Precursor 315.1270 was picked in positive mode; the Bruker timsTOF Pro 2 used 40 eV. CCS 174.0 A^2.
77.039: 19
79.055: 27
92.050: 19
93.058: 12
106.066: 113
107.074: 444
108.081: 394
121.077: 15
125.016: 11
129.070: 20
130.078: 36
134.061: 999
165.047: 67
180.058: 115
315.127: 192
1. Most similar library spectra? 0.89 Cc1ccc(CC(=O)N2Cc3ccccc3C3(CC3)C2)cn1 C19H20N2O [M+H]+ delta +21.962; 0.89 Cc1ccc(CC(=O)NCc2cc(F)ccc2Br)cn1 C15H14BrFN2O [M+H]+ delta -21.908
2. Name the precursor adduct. [M+H]+
3. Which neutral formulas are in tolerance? C14H20FN2O3P (+0.5 ppm), C10H21Cl2FN6 (+2.7 ppm), C18H19ClN2O (+3.6 ppm), C15H23ClN2OS (-7.1 ppm); 43 CHNOPSFCl formulas within 10 ppm
4. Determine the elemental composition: C18H19ClN2O
5. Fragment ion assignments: 134.061 C8H8NO+, 108.081 C7H10N+, 107.074 C7H9N+
6. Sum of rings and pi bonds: 10
7. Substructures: amide, benzene ring, pyridine, pyrrolidine, aryl chloride
8. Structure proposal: Cc1ccc(CC(=O)N2CCCC2c2ccc(Cl)cc2)cn1
9. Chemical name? 1-[2-(4-chlorophenyl)pyrrolidin-1-yl]-2-(6-methylpyridin-3-yl)ethan-1-one
